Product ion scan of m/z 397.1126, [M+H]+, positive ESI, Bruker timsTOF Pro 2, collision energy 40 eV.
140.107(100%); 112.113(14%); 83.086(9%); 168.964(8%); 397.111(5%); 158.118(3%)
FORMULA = C18H25BrN2O3
PRECURSOR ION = C18H26BrN2O3+
FRAGMENTS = 168.964 C7H6Br+; 140.107 C8H14NO+; 112.113 C7H14N+; 83.086 C6H11+
RDBE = 7
SMILES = O=C(O)CCN(Cc1cccc(Br)c1)C(=O)C1CCN(C)C(C)C1
